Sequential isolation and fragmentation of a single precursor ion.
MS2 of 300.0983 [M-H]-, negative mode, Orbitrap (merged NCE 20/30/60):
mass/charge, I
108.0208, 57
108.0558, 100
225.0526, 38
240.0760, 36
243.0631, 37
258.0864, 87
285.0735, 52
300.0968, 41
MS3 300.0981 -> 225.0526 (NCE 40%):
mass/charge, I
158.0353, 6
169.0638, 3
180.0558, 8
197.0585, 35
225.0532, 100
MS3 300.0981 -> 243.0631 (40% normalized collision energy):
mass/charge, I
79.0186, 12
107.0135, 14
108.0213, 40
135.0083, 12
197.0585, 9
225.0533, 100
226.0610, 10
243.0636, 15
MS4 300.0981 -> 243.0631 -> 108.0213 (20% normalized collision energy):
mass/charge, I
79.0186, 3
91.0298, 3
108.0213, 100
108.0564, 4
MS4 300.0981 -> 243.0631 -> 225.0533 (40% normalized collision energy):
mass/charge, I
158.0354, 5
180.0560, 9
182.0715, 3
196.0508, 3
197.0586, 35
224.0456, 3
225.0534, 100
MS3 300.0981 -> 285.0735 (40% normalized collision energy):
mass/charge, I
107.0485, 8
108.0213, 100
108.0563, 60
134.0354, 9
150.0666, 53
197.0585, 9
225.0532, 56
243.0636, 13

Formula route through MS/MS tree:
C15H14N3O4- -(C3H7O2)-> C12H7N3O2-
C15H14N3O4- -(C3H5O)-> C12H9N3O3- -(H2O)-> C12H7N3O2-
C15H14N3O4- -(CH3)-> C14H11N3O4-
Q: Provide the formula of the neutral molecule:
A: C15H15N3O4
Q: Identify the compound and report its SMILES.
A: COc1ccc(Oc2ncccc2NC(C)=O)c(C(N)=O)c1
